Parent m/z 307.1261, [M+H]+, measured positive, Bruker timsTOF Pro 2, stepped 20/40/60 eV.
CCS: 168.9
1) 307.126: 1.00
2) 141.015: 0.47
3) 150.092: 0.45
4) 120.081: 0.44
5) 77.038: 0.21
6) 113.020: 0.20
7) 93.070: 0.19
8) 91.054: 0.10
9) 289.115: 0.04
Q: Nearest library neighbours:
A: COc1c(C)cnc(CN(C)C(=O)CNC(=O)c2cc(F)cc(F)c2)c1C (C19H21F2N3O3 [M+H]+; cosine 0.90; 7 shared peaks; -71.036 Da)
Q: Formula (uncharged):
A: C16H16F2N2O2
Q: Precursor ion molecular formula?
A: C16H17F2N2O2+
Q: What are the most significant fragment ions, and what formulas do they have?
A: 141.015 C7H3F2O+, 120.081 C8H10N+, 113.020 C6H3F2+, 91.054 C7H7+, 77.038 C6H5+
Q: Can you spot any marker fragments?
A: 77.038 = phenyl
Q: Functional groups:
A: amide, methoxy, benzene ring, pyridine, aryl fluoride
Q: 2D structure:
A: Fc1ccc(C(=O)NCc2ncc(C)c(OC)c2C)c(F)c1
